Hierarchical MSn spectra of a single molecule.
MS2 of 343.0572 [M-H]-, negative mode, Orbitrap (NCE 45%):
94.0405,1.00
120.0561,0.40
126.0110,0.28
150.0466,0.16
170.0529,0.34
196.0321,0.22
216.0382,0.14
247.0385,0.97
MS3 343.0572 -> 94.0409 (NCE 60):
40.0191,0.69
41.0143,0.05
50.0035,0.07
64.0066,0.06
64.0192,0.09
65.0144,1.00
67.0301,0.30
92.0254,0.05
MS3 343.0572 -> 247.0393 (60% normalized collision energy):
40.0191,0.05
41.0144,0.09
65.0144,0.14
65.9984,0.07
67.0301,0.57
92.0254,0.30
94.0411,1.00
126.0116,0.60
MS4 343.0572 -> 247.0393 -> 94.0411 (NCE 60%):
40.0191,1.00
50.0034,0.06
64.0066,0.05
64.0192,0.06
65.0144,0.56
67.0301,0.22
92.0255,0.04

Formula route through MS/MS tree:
C14H11ClF3N4O- -(C10H7ClF3NO)-> C4H4N3-
C14H11ClF3N4O- -(C3H3F3)-> C11H8ClN4O- -(C7H4ClNO)-> C4H4N3-
- State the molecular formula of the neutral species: C14H12ClF3N4O
- Structure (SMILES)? O=C(Nc1ccc(Cl)cc1)c1cnn2c1NCCC2C(F)(F)F
